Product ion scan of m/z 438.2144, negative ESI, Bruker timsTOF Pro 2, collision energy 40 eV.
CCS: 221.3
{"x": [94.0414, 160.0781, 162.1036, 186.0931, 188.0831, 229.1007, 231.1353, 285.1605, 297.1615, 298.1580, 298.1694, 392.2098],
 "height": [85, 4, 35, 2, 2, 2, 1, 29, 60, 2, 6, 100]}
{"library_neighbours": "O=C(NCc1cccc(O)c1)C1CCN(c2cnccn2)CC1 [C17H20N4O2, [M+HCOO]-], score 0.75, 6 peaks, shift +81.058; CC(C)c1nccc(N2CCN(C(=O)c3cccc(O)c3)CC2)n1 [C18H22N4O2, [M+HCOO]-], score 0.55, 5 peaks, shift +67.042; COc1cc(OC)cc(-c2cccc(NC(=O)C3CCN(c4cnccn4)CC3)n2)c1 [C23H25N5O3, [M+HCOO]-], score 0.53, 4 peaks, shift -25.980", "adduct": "[M+HCOO]-", "candidate_formulas": "C22H27N5O2 (-0.7 ppm), C17H27F4N5O (+2.6 ppm), C20H26F3N5 (+5.5 ppm); 46 CHNOPSFCl formulas within 10 ppm", "formula": "C22H27N5O2", "fragments": "392.2098 C22H26N5O2-; 298.1694 C16H20N5O-; 297.1615 C18H21N2O2-; 285.1605 C17H21N2O2-; 162.1036 C9H12N3-; 160.0781 C10H10NO-; 94.0414 C4H4N3-", "name": "N-{1-[4-(2-oxopyrrolidin-1-yl)phenyl]ethyl}-1-(pyrazin-2-yl)piperidine-4-carboxamide", "smiles": "CC(NC(=O)C1CCN(c2cnccn2)CC1)c1ccc(N2CCCC2=O)cc1"}
